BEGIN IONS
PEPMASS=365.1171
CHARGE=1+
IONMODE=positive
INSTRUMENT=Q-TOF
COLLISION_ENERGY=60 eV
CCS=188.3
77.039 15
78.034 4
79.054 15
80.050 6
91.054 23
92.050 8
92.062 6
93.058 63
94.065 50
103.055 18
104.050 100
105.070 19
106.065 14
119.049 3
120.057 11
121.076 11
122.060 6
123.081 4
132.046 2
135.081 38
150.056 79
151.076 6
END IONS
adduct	[M+H]+
formula	C17H20N2O5S
smiles	COc1cc(C)c(S(=O)(=O)NC(Cc2ccncc2)C(=O)O)cc1C
